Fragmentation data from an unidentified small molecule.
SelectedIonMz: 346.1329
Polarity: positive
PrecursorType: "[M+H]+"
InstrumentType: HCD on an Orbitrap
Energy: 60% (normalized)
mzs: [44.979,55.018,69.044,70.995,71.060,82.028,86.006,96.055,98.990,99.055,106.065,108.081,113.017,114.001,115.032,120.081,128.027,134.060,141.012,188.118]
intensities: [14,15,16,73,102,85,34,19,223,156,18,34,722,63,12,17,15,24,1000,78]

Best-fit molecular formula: C16H19N5O2S
Structure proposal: CC(CC(=O)Nc1ccccc1C)=NNC(=O)Cc1csc(N)n1
